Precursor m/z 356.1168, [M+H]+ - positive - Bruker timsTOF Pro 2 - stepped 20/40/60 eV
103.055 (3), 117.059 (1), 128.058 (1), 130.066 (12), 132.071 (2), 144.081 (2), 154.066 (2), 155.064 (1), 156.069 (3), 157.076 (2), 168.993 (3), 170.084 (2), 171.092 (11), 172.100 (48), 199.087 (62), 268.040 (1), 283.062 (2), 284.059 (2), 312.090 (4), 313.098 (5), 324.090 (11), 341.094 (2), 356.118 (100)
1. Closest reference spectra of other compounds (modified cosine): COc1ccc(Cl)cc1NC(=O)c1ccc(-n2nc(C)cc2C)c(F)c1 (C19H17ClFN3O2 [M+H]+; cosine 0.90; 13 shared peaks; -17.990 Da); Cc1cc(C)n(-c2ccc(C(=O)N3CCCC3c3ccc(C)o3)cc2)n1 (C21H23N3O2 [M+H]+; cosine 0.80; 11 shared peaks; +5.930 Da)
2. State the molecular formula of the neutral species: C19H18ClN3O2
3. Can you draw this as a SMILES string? c1cc(C(=O)Nc2cc(Cl)ccc2OC)ccc1-n1nc(C)cc1C
4. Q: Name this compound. N-(5-chloro-2-methoxyphenyl)-4-(3,5-dimethyl-1H-pyrazol-1-yl)benzamide
